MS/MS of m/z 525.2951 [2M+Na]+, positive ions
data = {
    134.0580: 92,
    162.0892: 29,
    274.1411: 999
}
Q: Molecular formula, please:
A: C14H21NO3
Q: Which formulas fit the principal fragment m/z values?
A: 274.1411 C14H21NNaO3+; 134.0580 C6H9NNaO+
Q: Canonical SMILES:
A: C(C(=O)O)C1(NC(=O)C2CC=CC2)CCCCC1
Q: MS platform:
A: Bruker timsTOF Pro 2
Q: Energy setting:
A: 40 eV
Q: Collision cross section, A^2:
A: 225.7
